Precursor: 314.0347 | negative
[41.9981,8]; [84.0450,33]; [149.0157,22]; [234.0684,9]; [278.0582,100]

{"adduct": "[M+Cl]-", "formula": "C14H14ClNO3", "rdbe": "8", "smiles": "C(=O)(NC1CCc2c(Cl)cccc21)C1CC1C(=O)O", "instrument": "Orbitrap ID-X", "collision_energy": "NCE 15/20/60 merged"}
